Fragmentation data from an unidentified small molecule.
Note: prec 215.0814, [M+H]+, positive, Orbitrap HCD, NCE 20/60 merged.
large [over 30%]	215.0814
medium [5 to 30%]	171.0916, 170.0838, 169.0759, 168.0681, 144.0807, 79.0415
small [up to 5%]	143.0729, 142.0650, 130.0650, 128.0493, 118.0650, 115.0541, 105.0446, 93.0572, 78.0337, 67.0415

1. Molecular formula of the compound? C12H10N2O2
2. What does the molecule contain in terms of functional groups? carboxylic acid, aniline nitrogen, benzene ring, pyridine
3. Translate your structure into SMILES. O=C(O)c1cccc(Nc2ccncc2)c1
